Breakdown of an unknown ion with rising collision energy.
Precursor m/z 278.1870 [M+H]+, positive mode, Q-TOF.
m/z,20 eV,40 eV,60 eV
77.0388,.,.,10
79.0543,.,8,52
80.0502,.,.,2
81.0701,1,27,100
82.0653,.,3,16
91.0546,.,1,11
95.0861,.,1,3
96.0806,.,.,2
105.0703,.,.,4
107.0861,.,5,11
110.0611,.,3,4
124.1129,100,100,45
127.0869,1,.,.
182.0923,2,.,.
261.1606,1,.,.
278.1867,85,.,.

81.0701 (C6H9+) becomes the base peak at high energy, while 124.1129 (C8H14N+) holds that role at low energy.
Q: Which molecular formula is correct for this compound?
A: C15H23N3O2
Q: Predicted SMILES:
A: C1(C(=O)NCc2cc(CC)no2)CC2CCCCC2N1
